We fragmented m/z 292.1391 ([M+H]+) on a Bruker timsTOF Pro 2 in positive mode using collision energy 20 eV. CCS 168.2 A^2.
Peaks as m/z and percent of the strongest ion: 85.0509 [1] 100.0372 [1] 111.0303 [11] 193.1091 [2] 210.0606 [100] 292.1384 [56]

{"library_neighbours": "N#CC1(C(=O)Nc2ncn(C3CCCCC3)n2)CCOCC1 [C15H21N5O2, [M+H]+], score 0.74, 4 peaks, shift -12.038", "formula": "C11H16F3N5O", "groups": "urea, trifluoromethyl", "smiles": "O=C(NCC(F)(F)F)Nc1ncn(C2CCCCC2)n1"}
